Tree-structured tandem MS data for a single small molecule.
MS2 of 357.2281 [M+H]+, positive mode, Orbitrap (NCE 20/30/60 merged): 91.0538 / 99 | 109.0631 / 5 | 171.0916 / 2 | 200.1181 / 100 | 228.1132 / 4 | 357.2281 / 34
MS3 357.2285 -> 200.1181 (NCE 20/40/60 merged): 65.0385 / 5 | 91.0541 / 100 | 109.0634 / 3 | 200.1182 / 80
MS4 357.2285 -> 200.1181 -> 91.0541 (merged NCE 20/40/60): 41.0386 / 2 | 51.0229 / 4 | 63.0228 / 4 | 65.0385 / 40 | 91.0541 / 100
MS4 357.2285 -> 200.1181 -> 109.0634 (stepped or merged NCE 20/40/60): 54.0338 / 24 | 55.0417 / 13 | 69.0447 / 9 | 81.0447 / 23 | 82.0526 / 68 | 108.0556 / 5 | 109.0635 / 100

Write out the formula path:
C20H29N4O2+ -(C8H15NO2)-> C12H14N3+ -(C5H7N3)-> C7H7+
C20H29N4O2+ -(C8H15NO2)-> C12H14N3+ -(C7H7)-> C5H7N3+
1. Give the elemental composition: C20H28N4O2
2. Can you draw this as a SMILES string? CC(NC(=O)C(N)Cc1cn(Cc2ccccc2)cn1)C1CCOCC1
